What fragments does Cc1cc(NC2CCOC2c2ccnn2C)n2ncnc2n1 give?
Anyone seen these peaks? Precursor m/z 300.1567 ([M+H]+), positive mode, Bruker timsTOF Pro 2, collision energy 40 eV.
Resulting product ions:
**MODERATE, 5–30 %** 108.057	109.040	121.077	123.093	133.077	149.083	162.103	174.078	174.103	185.094	254.116	282.147
**INTENSE, > 30 %** 95.061	109.052	123.057	150.079	186.102	198.104	216.114	270.147
CCS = 167.9
